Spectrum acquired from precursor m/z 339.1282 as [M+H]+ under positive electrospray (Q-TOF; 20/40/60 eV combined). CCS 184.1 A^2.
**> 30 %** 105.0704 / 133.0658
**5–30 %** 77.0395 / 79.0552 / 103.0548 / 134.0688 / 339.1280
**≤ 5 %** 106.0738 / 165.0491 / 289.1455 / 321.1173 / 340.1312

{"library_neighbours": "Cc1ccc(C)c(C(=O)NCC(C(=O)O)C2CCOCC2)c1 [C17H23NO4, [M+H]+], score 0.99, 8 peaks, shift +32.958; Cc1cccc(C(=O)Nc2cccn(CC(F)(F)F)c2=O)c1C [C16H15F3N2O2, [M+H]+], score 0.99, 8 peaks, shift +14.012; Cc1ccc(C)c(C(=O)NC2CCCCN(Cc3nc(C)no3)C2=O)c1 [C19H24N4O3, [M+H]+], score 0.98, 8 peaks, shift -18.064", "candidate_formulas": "C18H18N4OS (+2.3 ppm), C10H19F5N4OS (+2.8 ppm), C10H22F4N4S2 (-3.8 ppm), C14H24Cl2F4 (+5.3 ppm), C14H21ClF6 (-7.9 ppm); 70 CHNOPSFCl formulas within 10 ppm", "formula": "C18H18N4OS", "precursor_ion": "C18H19N4OS+", "fragments": "133.0658 C9H9O+, 105.0704 C8H9+, 103.0548 C8H7+, 79.0552 C6H7+, 77.0395 C6H5+", "rdbe": "12", "smiles": "Cc1cc(C)cc(C(=O)Nc2ccccc2Sc2nncn2C)c1", "name": "3,5-dimethyl-N-{2-[(4-methyl-4H-1,2,4-triazol-3-yl)sulfanyl]phenyl}benzamide"}
